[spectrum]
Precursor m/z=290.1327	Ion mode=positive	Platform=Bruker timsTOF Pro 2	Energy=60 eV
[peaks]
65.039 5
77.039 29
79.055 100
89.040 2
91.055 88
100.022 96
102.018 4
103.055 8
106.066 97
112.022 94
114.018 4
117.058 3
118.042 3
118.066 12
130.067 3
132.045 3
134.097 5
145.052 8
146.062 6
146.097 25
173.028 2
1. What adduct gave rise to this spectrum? [M+H]+
2. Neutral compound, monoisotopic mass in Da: 289.1249
3. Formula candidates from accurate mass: C11H22ClF2NO3 (-0.7 ppm), C15H19N3OS (+1.9 ppm), C13H21FNO3P (+3.9 ppm), C12H17F2N3O3 (+5.6 ppm); 27 CHNOPSFCl formulas within 10 ppm
4. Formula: C15H19N3OS
5. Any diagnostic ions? 91.055 = benzyl/tropylium, 77.039 = phenyl
6. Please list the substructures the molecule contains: amide; primary amine; benzene ring; thiazole
7. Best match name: 2-amino-N-ethyl-2-phenyl-N-[2-(1,3-thiazol-2-yl)ethyl]acetamide
8. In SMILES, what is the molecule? CCN(CCc1nccs1)C(=O)C(N)c1ccccc1
